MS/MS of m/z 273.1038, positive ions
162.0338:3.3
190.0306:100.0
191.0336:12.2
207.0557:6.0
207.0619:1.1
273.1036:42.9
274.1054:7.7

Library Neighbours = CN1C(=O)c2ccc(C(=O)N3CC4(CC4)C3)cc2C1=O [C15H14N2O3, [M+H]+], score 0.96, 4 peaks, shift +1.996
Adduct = [M+H-H2O]+
Candidate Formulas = C15H15FN2O3 (+1.4 ppm), C15H18N2O2S (-6.2 ppm), C7H20ClFN6OS (-7.2 ppm), C10H21F2O5P (-8.2 ppm); 41 CHNOPSFCl formulas within 10 ppm
Formula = C15H15FN2O3
Fragments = 207.0557 C13H7N2O+; 190.0306 C10H5FNO2+
Name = 5-(4-fluorophenyl)-N-(2-hydroxycyclopentyl)-1,3-oxazole-4-carboxamide
Smiles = O=C(NC1CCCC1O)c1ncoc1-c1ccc(F)cc1
Instrument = Bruker timsTOF Pro 2
Collision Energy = 20 eV
Ccs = 158.9
